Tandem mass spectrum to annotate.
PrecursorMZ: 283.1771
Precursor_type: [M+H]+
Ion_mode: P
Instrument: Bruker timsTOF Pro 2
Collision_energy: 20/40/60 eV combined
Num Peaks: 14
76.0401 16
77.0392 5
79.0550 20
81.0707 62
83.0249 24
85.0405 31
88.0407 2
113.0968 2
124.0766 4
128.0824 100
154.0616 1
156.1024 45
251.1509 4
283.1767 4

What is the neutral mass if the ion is [M+H]+? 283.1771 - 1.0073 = 282.1698 Da.
Neutral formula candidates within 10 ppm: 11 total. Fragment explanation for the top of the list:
C10H23FN4O4 -1.8 ppm, 24%
C13H22N4O3 +2.2 ppm, 100%
C11H24F2N4S +3.0 ppm, 21%
C11H27N2O4P -3.6 ppm, 47%
C11H19FN8 -6.5 ppm, 59%
Assigning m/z 156.1024 as C8H14NO2+ works for C13H22N4O3; the same peak has no subformula in C11H19FN8.
Fragment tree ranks C13H22N4O3 first (+2.2 ppm, RDBE 5).
Subformula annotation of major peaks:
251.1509 C12H19N4O2+, loss of methanol (CH4O)
156.1024 C8H14NO2+, loss of C5H9N3O
128.0824 C5H10N3O+, loss of C8H13NO2
124.0766 C7H10NO+, loss of C6H13N3O2
85.0405 C3H5N2O+, loss of C10H18N2O2
83.0249 C3H3N2O+, loss of C10H20N2O2
81.0707 C6H9+, loss of C7H14N4O3
79.0550 C6H7+, loss of C7H16N4O3
77.0392 C6H5+, loss of C7H18N4O3
Annotated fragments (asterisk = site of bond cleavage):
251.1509 *C1CCCC(NC(=O)N(C)Cc2nc(C)no2)C1
156.1024 *C(=O)NC1CCCC(OC)C1
128.0824 *N(C)Cc1nc(C)no1
124.0766 *C(=O)NC1CCCC(*)C1
These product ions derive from c1(C)noc(CN(C)C(=O)NC2CCCC(OC)C2)n1, molecular formula C13H22N4O3.
